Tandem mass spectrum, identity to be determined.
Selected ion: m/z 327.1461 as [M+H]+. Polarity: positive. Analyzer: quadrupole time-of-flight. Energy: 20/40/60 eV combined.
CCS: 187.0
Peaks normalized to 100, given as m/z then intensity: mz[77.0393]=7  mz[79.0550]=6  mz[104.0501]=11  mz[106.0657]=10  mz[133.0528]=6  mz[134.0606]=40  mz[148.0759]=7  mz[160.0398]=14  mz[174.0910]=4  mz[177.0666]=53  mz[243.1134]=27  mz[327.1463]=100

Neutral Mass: 326.1379
Precursor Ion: C17H19N4O3+
Fragments: 243.1134 C14H15N2O2+; 177.0666 C9H9N2O2+; 160.0398 C9H6NO2+; 134.0606 C8H8NO+; 106.0657 C7H8N+; 104.0501 C7H6N+
Formula: C17H18N4O3
Rdbe: 11
Groups: amide, pyridine, furan
Smiles: Cc1ccc2oc(C(=O)NC(C)(c3noc(C)n3)C3CC3)cc2n1
